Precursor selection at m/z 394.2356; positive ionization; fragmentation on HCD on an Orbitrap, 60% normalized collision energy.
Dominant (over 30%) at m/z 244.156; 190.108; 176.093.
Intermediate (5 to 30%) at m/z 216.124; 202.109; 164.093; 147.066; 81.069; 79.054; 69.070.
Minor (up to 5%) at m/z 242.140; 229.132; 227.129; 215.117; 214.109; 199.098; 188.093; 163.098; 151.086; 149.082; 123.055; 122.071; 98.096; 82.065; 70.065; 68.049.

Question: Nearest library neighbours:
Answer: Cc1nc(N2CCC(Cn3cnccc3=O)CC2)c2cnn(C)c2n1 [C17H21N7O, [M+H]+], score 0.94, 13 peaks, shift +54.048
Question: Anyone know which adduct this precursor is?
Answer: [M+H]+
Question: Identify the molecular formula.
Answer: C21H27N7O
Question: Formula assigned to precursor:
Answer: C21H28N7O+
Question: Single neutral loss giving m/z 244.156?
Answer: C8H10N2O
Question: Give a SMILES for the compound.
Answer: C1(COc2cc(C3CCC3)ncn2)CCN(c2nc(C)nc3c2cnn3C)CC1
